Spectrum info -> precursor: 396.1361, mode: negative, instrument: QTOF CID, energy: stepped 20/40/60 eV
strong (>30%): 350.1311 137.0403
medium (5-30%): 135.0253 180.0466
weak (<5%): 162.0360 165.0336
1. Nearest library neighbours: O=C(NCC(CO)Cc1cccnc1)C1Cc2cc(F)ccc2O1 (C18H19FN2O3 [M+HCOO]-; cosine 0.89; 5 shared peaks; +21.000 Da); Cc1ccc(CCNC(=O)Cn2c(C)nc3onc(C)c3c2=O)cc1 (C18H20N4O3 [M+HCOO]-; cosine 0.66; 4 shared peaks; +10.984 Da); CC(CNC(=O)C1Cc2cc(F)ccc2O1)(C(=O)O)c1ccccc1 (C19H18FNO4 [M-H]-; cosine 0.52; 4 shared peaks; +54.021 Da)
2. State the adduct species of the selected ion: [M+HCOO]-
3. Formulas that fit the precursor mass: C20H18FN3O2 (-1.2 ppm), C14H26ClN3O3S (-1.3 ppm), C10H24F2N3O6P (+2.3 ppm), C11H21N5O8 (-3.2 ppm), C12H25N5O3S2 (-5.7 ppm); 62 CHNOPSFCl formulas within 10 ppm
4. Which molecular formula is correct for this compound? C20H18FN3O2
5. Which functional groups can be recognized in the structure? amide; benzene ring; pyrazole; aryl fluoride
6. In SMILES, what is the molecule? c1(Cn2cc(CNC(=O)C3Cc4cc(F)ccc4O3)cn2)ccccc1
